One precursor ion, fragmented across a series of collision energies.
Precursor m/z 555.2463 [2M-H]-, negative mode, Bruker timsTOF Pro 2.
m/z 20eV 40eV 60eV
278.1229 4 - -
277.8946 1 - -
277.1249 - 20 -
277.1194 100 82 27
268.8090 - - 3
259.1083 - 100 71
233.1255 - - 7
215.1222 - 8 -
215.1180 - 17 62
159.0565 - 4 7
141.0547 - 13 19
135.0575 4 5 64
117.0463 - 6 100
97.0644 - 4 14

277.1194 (C14H17N2O4-) is most intense at low collision energy but is overtaken by 117.0463 (C7H5N2-) at high collision energy.
Formula: C14H18N2O4
Smiles: CC(C)(CC(=O)O)CC(=O)Nc1ccccc1C(N)=O
